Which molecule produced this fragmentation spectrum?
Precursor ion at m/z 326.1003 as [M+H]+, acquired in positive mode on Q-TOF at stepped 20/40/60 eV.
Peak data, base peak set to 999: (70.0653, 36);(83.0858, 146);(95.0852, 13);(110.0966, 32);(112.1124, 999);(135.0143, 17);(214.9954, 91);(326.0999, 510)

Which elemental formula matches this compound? C14H19N3O2S2
Connectivity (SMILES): CC1(C)CNCCC1NS(=O)(=O)c1cnc2ccsc2c1
